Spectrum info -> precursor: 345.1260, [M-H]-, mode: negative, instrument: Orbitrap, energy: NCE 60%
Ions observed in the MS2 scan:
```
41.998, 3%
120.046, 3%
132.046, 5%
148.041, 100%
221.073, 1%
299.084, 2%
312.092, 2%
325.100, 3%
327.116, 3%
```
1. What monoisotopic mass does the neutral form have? 346.1317
2. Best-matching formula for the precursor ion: C21H17N2O3-
3. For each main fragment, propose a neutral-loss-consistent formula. 327.116 C21H15N2O2-; 148.041 C8H6NO2-; 132.046 C8H6NO-
4. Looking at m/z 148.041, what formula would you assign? C8H6NO2-
5. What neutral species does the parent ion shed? H2O (water) to 327.116
6. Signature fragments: 41.998 = cyanate
7. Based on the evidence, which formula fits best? C21H18N2O3
8. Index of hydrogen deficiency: 14
9. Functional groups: amide; phenol; benzene ring; pyridine
10. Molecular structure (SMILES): Cc1cccc(O)c1NC(=O)c1cncc(-c2ccc3c(c2)CCO3)c1
